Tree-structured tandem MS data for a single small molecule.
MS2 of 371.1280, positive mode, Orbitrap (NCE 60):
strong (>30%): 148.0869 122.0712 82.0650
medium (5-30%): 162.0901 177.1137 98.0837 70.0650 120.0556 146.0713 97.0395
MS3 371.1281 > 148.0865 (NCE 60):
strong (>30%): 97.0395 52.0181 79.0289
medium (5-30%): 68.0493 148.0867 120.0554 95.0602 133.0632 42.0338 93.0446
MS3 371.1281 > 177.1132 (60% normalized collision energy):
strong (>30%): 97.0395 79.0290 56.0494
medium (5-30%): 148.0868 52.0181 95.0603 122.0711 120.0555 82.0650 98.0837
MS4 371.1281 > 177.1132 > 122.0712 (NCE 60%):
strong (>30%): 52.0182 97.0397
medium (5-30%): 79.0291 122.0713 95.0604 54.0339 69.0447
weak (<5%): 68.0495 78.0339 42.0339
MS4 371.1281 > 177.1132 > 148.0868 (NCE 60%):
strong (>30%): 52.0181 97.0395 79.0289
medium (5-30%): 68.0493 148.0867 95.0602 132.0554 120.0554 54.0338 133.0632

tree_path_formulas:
C17H19N6O2S+ -(C9H9N3O2S)-> C8H10N3+
C17H19N6O2S+ -(C8H6N2O2S)-> C9H13N4+ -(C3H5N)-> C6H8N3+
C17H19N6O2S+ -(C8H6N2O2S)-> C9H13N4+ -(CH3N)-> C8H10N3+
Q: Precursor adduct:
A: [M+H]+
Q: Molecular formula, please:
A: C17H18N6O2S
Q: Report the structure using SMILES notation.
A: O=C(CN1CCN(c2cnccn2)CC1)Nc1nc(-c2ccco2)cs1
